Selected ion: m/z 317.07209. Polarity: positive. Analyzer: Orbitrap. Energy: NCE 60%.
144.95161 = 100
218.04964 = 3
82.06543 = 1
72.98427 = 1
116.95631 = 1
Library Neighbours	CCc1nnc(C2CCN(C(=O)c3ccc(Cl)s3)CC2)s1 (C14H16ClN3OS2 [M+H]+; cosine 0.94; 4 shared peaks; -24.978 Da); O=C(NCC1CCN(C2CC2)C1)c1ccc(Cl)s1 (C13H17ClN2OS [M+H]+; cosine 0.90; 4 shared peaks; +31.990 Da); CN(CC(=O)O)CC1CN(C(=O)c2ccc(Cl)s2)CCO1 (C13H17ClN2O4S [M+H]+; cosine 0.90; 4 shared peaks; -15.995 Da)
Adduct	[M+H]+
Neutral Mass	316.0648
Candidate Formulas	C13H17ClN2O3S (-0.1 ppm), C9H7F3N8O2 (+1.3 ppm), C9H15F3N4OS2 (+2.8 ppm); 40 CHNOPSFCl formulas within 5 ppm
Formula	C13H17ClN2O3S
Smiles	COC(=O)N1CCC(CNC(=O)c2ccc(Cl)s2)CC1
